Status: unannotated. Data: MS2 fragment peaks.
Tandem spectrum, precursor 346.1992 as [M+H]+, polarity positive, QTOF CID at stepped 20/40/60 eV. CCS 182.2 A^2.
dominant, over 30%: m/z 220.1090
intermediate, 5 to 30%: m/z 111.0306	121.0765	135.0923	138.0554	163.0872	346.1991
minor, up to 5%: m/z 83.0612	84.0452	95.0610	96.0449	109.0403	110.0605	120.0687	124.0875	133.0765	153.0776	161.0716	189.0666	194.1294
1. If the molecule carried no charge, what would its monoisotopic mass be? 345.1913
2. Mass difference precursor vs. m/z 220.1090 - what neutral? C5H10N4
3. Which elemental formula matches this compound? C16H23N7O2
4. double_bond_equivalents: 9
5. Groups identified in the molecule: amide, lactam, imidazole
6. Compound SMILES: C1CC(=O)N(C)C(c2nccn2C)C1C(=O)Nc1ncnn1C(C)C
